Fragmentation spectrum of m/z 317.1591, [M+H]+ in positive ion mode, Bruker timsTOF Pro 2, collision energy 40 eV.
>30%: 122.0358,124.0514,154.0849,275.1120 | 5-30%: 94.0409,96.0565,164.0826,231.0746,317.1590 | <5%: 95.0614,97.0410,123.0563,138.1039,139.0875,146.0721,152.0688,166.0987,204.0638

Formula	C14H19F3N4O
Smiles	CC(C)Nc1nnccc1C(=O)N1CCCC(C(F)(F)F)C1
Name	N-(propan-2-yl)-4-[3-(trifluoromethyl)piperidine-1-carbonyl]pyridazin-3-amine
